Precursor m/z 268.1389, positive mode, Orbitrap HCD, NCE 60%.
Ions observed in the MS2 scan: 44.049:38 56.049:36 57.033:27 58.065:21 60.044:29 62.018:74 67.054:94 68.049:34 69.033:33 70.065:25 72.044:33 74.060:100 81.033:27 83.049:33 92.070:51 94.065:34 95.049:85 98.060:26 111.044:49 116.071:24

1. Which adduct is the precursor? [M+H]+
2. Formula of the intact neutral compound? C10H21NO7
3. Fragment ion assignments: 111.044 C6H7O2+; 92.070 C3H10NO2+; 74.060 C3H8NO+; 56.049 C3H6N+; 44.049 C2H6N+
4. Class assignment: Organooxygen compounds / Alcohols and polyols
5. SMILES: OCC(CO)NC1CC(O)(CO)C(O)C(O)C1O
6. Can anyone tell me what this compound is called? voglibose
